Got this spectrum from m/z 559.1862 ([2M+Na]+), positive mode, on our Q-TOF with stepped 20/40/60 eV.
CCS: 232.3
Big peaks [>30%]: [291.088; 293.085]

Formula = C13H17ClN2O2
Rdbe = 6
